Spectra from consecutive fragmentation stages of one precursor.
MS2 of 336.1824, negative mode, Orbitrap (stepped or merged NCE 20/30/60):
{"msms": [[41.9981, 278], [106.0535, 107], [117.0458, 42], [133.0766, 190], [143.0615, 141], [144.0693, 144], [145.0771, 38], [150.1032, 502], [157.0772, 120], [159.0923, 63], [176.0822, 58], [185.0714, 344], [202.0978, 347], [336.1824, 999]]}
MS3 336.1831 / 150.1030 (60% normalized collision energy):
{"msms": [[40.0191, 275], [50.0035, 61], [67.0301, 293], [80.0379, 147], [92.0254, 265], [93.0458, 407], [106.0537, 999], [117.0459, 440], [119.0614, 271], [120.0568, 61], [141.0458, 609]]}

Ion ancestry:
C19H22N5O-, minus C11H10N2O gives C8H12N3-
Precursor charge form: [M-H]-. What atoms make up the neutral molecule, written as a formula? C19H23N5O. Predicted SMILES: n1(CC(=O)N2CCCCC2c2ncc[nH]2)c(CC)nc2ccccc21.
